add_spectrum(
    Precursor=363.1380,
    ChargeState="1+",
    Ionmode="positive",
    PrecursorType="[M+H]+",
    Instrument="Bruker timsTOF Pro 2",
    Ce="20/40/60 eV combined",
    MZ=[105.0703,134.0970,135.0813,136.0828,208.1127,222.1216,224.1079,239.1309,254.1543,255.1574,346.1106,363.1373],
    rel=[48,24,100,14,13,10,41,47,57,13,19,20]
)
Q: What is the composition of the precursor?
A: C18H23N2O4S+
Q: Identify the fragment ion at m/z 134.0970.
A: C9H12N+
Q: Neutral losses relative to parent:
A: H3N (ammonia) to 346.1106
Q: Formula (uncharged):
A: C18H22N2O4S
Q: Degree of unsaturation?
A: 9
Q: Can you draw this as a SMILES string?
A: S(N)(=O)(=O)c1cc(C)c(C)c(NC(=O)Cc2cc(C)ccc2OC)c1
